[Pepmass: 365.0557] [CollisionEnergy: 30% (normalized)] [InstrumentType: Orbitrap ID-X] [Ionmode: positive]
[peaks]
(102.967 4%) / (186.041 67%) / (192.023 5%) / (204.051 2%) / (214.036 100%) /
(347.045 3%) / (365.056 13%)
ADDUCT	[M+H]+
NEUTRAL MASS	364.0486
PRECURSOR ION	C15H17N4OS3+
FRAGMENTS	214.036 C9H12NOS2+; 192.023 C8H6N3OS+; 186.041 C8H12NS2+
FORMULA	C15H16N4OS3
RDBE	10
GROUPS	amide, thioether, benzene ring, thiazole
NAME	N-(2,1,3-benzothiadiazol-4-yl)-2-[(4-tert-butyl-1,3-thiazol-2-yl)sulfanyl]acetamide
SMILES	n1snc2c(NC(=O)CSc3nc(C(C)(C)C)cs3)cccc12
